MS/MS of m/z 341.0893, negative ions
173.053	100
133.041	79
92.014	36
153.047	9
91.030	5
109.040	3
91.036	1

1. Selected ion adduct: [M-H]-
2. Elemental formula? C14H16F2N4O2S
3. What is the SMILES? CC(CNC(=O)Nc1cccc(OCC(F)F)n1)c1nccs1
4. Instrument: Bruker timsTOF Pro 2
5. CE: stepped 20/40/60 eV
6. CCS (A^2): 180.4
